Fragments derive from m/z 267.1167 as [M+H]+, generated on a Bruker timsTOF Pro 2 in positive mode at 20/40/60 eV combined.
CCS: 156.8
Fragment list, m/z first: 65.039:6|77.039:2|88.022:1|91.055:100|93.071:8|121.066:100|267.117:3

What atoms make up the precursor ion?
C13H19N2O2S+
Annotate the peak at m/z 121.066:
C8H9O+
State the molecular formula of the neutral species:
C13H18N2O2S
What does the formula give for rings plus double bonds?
6
Which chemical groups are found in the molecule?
amide; methoxy; secondary amine; thioether; benzene ring
Predicted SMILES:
COc1ccccc1CN(C)C(=O)C1CSCN1
